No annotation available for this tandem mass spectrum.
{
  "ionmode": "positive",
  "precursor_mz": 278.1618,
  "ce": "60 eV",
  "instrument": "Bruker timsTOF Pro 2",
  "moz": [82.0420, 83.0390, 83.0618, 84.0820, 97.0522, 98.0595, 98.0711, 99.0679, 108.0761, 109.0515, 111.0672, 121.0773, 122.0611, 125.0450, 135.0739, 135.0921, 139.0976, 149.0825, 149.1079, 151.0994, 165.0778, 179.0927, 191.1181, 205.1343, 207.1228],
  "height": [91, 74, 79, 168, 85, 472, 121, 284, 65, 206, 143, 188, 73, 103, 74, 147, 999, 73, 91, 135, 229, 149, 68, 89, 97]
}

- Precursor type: [M+H]+
- Monoisotopic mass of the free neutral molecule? 277.1539
- What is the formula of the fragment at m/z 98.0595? C5H8NO+
- Loss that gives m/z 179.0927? C5H9NO
- Formula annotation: C13H19N5O2
- Enter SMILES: Cc1nnc(NC(=O)C2(C)CCC(=O)NC2)n1C1CC1
- What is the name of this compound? N-(4-cyclopropyl-5-methyl-4H-1,2,4-triazol-3-yl)-3-methyl-6-oxopiperidine-3-carboxamide
